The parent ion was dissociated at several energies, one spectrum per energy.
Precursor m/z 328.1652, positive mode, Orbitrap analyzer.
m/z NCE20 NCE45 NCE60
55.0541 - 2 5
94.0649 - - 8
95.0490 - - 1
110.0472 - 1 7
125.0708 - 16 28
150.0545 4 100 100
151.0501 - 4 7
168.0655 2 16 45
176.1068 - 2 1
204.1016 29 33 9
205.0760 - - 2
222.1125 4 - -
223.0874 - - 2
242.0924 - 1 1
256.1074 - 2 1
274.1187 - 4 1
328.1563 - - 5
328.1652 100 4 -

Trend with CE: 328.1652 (C18H22N3O3+) dominant early, 150.0545 (C8H8NO2+) dominant late.
- Adduct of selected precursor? [M+H]+
- Formula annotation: C18H21N3O3
- Compound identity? 1-(cyclopropylmethyl)-N-(6-methoxypyridin-3-yl)-4,6-dimethyl-2-oxo-1,2-dihydropyridine-3-carboxamide
- Inferred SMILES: COc1ccc(NC(=O)c2c(C)cc(C)n(CC3CC3)c2=O)cn1
